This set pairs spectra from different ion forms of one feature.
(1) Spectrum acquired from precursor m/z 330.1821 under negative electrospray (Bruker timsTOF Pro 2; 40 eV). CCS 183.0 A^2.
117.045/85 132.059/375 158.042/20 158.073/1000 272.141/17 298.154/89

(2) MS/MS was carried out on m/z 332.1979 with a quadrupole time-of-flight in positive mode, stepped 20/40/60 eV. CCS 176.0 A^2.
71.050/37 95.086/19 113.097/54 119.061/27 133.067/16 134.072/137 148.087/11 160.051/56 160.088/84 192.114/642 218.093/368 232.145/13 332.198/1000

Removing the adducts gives 331.1894 from 330.1821 as [M-H]-, 331.1906 from 332.1979 as [M+H]+.
Formula: C18H25N3O3
Fragments: from the [M+H]+ precursor, 218.093 C11H12N3O2+; 192.114 C10H14N3O+; 160.088 C9H10N3+; 160.051 C8H6N3O+; 134.072 C7H8N3+
Smiles: CCC1OCCCC1C(=O)Nc1nc2ccccc2n1CCOC
